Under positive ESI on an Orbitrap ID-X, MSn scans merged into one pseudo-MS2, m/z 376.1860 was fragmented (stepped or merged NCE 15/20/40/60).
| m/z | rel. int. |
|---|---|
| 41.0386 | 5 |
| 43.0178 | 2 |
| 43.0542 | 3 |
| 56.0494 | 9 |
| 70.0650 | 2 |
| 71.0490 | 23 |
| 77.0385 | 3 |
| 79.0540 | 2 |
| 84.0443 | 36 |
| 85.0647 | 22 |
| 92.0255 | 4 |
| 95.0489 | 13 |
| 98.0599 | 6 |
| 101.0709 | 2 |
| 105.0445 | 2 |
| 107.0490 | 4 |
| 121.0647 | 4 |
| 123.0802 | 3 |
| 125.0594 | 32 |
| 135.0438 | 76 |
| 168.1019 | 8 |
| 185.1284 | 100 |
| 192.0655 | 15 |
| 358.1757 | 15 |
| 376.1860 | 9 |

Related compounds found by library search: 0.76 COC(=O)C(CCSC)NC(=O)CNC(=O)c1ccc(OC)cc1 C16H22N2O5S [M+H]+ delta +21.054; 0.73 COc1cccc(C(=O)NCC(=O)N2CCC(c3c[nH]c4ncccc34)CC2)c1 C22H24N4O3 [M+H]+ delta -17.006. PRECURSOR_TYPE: [M+H]+. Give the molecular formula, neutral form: C19H25N3O5. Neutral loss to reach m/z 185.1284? C10H9NO3. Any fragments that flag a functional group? 135.0438 = methylenedioxybenzyl or methoxybenzoyl. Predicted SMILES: COc1cccc(C(=O)NCC(=O)NC2CCC(=O)NC2C2CCCO2)c1.
